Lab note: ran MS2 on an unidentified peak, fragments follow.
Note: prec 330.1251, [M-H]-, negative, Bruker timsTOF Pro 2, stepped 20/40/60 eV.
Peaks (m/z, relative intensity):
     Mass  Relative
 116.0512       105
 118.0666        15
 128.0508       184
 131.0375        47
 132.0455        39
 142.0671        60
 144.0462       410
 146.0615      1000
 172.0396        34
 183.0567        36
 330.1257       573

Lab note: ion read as [M-H]-, so M = 330.1251 + 1.0073 = 331.1324 Da.
Elemental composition C20H17N3O2 (+0.9 ppm, RDBE 14), picked from 54 formulas within 10 ppm.
Which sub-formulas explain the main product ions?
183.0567 C11H7N2O-, loss of C9H9NO
172.0396 C10H6NO2-, loss of C10H10N2
146.0615 C9H8NO-, loss of C11H8N2O
144.0462 C9H6NO-, loss of C11H10N2O
142.0671 C10H8N-, loss of C10H8N2O2
132.0455 C8H6NO-, loss of C12H10N2O
131.0375 C8H5NO-, loss of C12H11N2O
128.0508 C9H6N-, loss of C11H10N2O2
116.0512 C8H6N-, loss of C12H10N2O2
Annotation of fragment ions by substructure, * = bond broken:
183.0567 *C(=O)NCc1ccnc2ccccc12
172.0396 *C(=O)C1CC(=O)Nc2ccccc21
146.0615 *C1CC(=O)Nc2ccccc21
144.0462 *C1CC(=O)Nc2ccccc21
These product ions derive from C1C(=O)Nc2ccccc2C1C(=O)NCc1ccnc2ccccc12, molecular formula C20H17N3O2.
